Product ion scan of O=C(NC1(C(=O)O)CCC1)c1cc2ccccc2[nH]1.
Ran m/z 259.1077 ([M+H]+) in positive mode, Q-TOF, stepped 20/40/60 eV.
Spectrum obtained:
|m/z|Abundance|ion|
|:---|:---|:---|
|144.045|100|C9H6NO+|
|89.039|49||
|116.050|26|C8H6N+|
|213.103|5|C13H13N2O+|
|70.065|3|C4H8N+|
CCS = 159.3
